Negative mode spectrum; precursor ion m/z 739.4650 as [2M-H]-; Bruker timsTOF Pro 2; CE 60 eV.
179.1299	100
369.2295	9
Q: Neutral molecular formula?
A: C21H30N4O2
Q: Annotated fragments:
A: 369.2295 C21H29N4O2-; 179.1299 C9H15N4-
Q: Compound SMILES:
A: CCc1nc(C2CCN(C(=O)Cc3ccc(OCC(C)C)cc3)CC2)n[nH]1
